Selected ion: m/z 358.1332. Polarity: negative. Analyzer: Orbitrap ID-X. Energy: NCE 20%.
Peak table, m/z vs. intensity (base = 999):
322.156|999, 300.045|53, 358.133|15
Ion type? [M+Cl]-. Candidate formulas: C19H21N3O2 (+1.3 ppm), C9H19F2N9O2 (+2.5 ppm), C14H22ClN7 (+4.0 ppm); 15 CHNOPSFCl formulas within 5 ppm. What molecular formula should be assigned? C19H21N3O2. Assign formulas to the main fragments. 322.156 C19H20N3O2-. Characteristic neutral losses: ClH (hydrogen chloride) to 322.156. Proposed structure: c1ccc(NC(=O)c2cccnc2)cc1C(=O)NC1CCCCC1.
